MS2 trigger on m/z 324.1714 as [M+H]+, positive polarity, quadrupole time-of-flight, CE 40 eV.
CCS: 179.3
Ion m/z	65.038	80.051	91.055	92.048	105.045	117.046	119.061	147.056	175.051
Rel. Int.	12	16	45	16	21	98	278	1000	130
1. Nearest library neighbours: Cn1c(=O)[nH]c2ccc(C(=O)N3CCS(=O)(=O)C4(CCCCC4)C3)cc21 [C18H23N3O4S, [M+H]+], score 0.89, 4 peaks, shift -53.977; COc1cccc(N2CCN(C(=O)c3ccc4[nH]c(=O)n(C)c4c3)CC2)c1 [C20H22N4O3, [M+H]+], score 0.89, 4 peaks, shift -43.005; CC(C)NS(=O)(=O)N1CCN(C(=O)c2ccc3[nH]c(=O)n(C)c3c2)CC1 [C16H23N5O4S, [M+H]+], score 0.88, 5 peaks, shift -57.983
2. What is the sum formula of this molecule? C19H21N3O2
3. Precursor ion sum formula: C19H22N3O2+
4. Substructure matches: amide; nitrile; benzene ring; pyridine
5. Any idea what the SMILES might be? Cc1ccn(CC(=O)NCC(C)(C)c2ccccc2)c(=O)c1C#N
